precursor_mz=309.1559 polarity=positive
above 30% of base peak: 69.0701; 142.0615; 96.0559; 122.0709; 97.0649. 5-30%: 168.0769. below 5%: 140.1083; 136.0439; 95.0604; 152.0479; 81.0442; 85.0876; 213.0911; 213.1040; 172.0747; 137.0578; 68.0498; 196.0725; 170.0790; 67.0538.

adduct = [M+H]+
candidate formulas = C14H20N4O4 (+0.5 ppm), C15H21FN4S (+5.0 ppm), C14H23ClF2N2O (+6.3 ppm), C12H17FN8O (-7.5 ppm); 25 CHNOPSFCl formulas within 10 ppm
formula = C14H20N4O4
fragments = 168.0769 C7H10N3O2+; 142.0615 C5H8N3O2+; 140.1083 C8H14NO+; 122.0709 C6H8N3+; 97.0649 C6H9O+; 96.0559 C4H6N3+; 95.0604 C5H7N2+; 69.0701 C5H9+
name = 2-{4-[2-(cyclopentylformamido)propanamido]-1H-pyrazol-1-yl}acetic acid
smiles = CC(NC(=O)C1CCCC1)C(=O)Nc1cnn(CC(=O)O)c1
instrument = Bruker timsTOF Pro 2
collision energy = 40 eV
ccs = 181.5
